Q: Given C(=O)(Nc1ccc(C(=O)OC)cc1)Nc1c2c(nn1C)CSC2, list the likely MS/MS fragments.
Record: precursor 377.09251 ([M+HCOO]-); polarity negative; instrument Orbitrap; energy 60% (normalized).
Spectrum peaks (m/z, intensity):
-----
mz 91.04208 abund 11 (C6H5N-)
mz 135.03172 abund 59 (C5H3N4O-)
mz 150.05516 abund 100
mz 154.04356 abund 11
-----
